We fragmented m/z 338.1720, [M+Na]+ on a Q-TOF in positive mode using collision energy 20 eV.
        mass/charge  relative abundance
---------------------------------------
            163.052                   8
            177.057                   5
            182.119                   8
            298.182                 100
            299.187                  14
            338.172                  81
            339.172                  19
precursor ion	C19H25NNaO3+
formula	C19H25NO3
rdbe	8
smiles	O=C(O)C1CCC(C(=O)N2CCC(Cc3ccccc3)C2)CC1
